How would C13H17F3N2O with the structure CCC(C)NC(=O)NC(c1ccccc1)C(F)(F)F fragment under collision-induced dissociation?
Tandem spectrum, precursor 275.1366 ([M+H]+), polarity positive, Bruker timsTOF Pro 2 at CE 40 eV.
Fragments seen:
79.0550 , 0.03
98.0222 , 0.29 = C2H3F3N+
109.0459 , 0.88
121.0213 , 0.03 = C3H3F2N2O+
136.0565 , 0.20
139.0358 , 0.04 = C8H5F2+
154.0476 , 0.02 = C5H7F3NO+
156.0628 , 0.08
159.0423 , 1.00 = C8H6F3+
182.0420 , 0.05 = C9H6F2NO+
